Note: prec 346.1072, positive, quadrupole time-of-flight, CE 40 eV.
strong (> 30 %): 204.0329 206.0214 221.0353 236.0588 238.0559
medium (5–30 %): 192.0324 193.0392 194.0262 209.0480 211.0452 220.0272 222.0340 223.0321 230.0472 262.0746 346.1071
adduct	[M+H]+
candidate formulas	C19H17F2NOS (+0.1 ppm), C16H16ClN5O2 (+1.9 ppm), C14H20FN3O2S2 (+5.3 ppm), C10H16F4N5O2P (+6.2 ppm); 79 CHNOPSFCl formulas within 10 ppm
formula	C16H16ClN5O2
fragments	262.0746 C13H13ClN3O+; 236.0588 C11H11ClN3O+; 230.0472 C12H9ClN3+; 204.0329 C10H7ClN3+; 192.0324 C9H7ClN3+
smiles	COC1CC(c2nnc(C)o2)N(c2ncnc3cc(Cl)ccc23)C1
